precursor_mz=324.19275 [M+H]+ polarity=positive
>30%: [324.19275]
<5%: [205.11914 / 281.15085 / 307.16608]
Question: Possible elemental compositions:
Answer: C9H22F5N7 (-0.7 ppm), C17H21N7 (-1.1 ppm), C16H25N3O4 (+3.0 ppm); 12 CHNOPSFCl formulas within 5 ppm
Question: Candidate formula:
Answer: C17H21N7
Question: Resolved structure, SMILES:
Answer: NCCn1ncc2c(N3CCN(c4ccccc4)CC3)ncnc21
Question: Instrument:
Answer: Orbitrap ID-X
Question: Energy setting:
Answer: NCE 20
